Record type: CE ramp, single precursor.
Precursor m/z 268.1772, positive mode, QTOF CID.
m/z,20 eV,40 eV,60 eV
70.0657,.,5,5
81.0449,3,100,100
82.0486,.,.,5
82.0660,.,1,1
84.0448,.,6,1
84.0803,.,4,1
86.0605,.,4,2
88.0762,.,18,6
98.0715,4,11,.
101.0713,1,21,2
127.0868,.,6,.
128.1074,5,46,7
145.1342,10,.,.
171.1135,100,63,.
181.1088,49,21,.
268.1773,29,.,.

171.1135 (C8H15N2O2+) is most intense at low collision energy but is overtaken by 81.0449 (C4H5N2+) at high collision energy.
How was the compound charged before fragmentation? [M+H]+. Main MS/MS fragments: 181.1088 C8H13N4O+, 171.1135 C8H15N2O2+, 128.1074 C7H14NO+, 101.0713 C4H9N2O+, 98.0715 C4H8N3+, 88.0762 C4H10NO+, 81.0449 C4H5N2+. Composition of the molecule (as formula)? C12H21N5O2. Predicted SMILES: CC(CNC(=O)NCc1cc[nH]n1)N1CCOCC1.
